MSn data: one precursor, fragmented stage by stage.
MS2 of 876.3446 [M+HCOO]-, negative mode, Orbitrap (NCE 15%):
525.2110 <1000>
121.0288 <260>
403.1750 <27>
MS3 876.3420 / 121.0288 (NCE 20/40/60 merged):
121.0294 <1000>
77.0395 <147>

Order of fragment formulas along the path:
C46H54NO16-, minus C39H49NO14 gives C7H5O2-
- MolecularFormula: C45H53NO14
- Structure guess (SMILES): CC=C(C)C(=O)NC(c1ccccc1)C(O)C(=O)OC1CC2(O)C(OC(=O)c3ccccc3)C3C4(OC(C)=O)COC4CC(O)C3(C)C(=O)C(OC(C)=O)C(=C1C)C2(C)C
- Substance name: Cephalomannine
